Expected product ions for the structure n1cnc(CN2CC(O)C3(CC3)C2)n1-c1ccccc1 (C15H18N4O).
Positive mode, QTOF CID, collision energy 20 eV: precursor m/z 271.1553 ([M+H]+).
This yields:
**Abundant [above 30% of base peak]** 108.0814 [C7H10N+] 126.0918 [C7H12NO+] 253.1454 [C15H17N4+]
**Less abundant [5-30%]** 146.0721 [C8H8N3+] 158.0721 [C9H8N3+] 271.1564 [C15H19N4O+]
**Low abundance [below 5%]** 94.0655 [C6H8N+] 96.0812 [C6H10N+] 160.0877 [C9H10N3+]
CCS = 166.1
